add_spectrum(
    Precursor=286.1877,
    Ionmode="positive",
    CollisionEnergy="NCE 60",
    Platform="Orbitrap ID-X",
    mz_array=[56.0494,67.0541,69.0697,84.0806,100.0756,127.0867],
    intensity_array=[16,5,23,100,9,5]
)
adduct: [M+H]+
neutral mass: 285.1801
formula: C12H23N5O3
fragments: 84.0806 C5H10N+, 69.0697 C5H9+, 56.0494 C3H6N+
smiles: CC1(CCCNC(=O)NCCCCC(N)C(=O)O)N=N1
name: DiZPK
